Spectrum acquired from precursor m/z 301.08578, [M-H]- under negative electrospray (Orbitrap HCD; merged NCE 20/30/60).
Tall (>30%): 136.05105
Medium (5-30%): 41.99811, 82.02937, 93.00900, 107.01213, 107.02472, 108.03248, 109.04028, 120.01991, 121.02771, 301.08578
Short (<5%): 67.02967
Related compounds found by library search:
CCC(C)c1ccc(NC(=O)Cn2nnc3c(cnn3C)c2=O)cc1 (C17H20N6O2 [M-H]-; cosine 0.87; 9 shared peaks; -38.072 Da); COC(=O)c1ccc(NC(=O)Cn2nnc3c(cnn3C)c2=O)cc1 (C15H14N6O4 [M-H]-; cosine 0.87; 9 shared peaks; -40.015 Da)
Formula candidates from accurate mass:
C7H19ClN6O3S (+0.9 ppm), C13H11FN6O2 (+1.0 ppm), C18H16F2S (-3.4 ppm), C12H15F5O3 (-3.6 ppm), C18H13F3O (+4.0 ppm); 29 CHNOPSFCl formulas within 5 ppm
Based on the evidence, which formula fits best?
C13H11FN6O2
Peak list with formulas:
41.99811 CNO-
Any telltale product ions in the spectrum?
41.99811 = cyanate
Inferred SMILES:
Cn1ncc2c(=O)n(CC(=O)Nc3cccc(F)c3)nnc21
